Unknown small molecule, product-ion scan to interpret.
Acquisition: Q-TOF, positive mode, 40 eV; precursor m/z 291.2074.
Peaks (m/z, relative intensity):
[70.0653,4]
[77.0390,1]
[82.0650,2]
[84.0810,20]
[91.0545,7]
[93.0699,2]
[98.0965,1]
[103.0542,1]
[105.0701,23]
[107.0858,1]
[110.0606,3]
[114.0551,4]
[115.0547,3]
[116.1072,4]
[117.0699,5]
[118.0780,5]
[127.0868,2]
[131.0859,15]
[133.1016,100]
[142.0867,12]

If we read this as [M+H]+, the neutral should be 291.2074 - 1.0073 = 290.2001 Da.
Candidates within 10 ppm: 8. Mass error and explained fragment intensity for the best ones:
C10H26N8S 0.0 ppm, 20%
C14H27FN2O3 -1.5 ppm, 23%
C17H26N2O2 +2.4 ppm, 100%
C10H23FN8O +7.7 ppm, 21%
C14H30N2O2S -9.2 ppm, 23%
Fragment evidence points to C17H26N2O2; deviation +2.4 ppm, 6 rings plus double bonds.
Observed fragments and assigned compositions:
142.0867 C7H12NO2+, loss of C10H15N
133.1016 C10H13+, loss of C7H14N2O2
131.0859 C10H11+, loss of C7H16N2O2
118.0780 C9H10+, loss of C8H17N2O2
105.0701 C8H9+, loss of C9H18N2O2
91.0545 C7H7+, loss of C10H20N2O2; benzyl/tropylium
84.0810 C5H10N+, loss of C12H17NO2; tetrahydropyridinium (piperidine type)
Verdict: COC1CCN(C(=O)NC(C)c2cc(C)ccc2C)CC1 (formula C17H26N2O2).
